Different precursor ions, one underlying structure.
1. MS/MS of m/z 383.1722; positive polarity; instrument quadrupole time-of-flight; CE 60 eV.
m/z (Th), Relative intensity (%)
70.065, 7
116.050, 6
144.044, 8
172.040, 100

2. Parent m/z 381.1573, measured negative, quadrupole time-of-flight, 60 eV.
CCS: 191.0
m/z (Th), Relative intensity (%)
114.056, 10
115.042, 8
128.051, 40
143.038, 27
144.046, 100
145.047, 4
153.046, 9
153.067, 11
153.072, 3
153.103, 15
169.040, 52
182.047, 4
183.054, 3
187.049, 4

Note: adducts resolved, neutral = 382.1649 from 383.1722 as [M+H]+, 382.1646 from 381.1573 as [M-H]-.
{"formula": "C20H22N4O4", "fragments": "from the [M-H]- precursor, 169.040 C10H5N2O-, 153.103 C8H13N2O-, 153.067 C7H9N2O2-, 144.046 C9H6NO-, 128.051 C9H6N-", "smiles": "O=C(NCC(=O)N1CCCC1C(=O)NC1CC1)c1cnc2ccccc2c1O"}
